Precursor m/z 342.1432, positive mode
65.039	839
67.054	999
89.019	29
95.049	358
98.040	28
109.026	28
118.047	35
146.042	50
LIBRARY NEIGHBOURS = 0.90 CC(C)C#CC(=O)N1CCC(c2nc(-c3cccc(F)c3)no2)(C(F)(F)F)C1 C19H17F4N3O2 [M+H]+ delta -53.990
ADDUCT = [M+H]+
CANDIDATE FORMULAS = C16H18F3N3O2 (+2.4 ppm), C14H23N5OS2 (+4.5 ppm), C18H25ClFNS (-6.2 ppm), C19H15N7 (-8.7 ppm), C14H26F2NO2PS (-9.0 ppm); 56 CHNOPSFCl formulas within 10 ppm
FORMULA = C16H18F3N3O2
GROUPS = amide, pyrrolidine, trifluoromethyl, alkyne
SMILES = CC(C)C#CC(=O)N1CCC(c2nc(C3CC3)no2)(C(F)(F)F)C1
INSTRUMENT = Bruker timsTOF Pro 2
COLLISION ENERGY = 60 eV
CCS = 180.7
